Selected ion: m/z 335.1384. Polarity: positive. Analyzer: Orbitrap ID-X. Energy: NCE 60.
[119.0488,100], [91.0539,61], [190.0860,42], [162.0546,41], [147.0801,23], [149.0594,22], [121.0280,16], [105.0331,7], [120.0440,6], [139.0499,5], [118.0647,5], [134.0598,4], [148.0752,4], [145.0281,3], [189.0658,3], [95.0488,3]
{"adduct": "[M+H]+", "formula": "C20H18N2O3", "fragments": "119.0488 C8H7O+, 105.0331 C7H5O+, 91.0539 C7H7+", "groups": "ketone, benzene ring, pyrimidine", "smiles": "CCOc1ccc(-c2cc(=O)n(CC(=O)c3ccccc3)cn2)cc1"}
